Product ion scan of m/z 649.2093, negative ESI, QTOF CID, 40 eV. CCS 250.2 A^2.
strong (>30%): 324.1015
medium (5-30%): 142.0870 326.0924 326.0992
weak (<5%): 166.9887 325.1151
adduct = [2M-H]-
formula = C16H20ClNO4
precursor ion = C32H39Cl2N2O8-
fragments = 324.1015 C16H19ClNO4-; 166.9887 C8H4ClO2-; 142.0870 C7H12NO2-
smiles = COc1ccc(Cl)cc1CC(=O)NC1CCC(C(=O)O)CC1
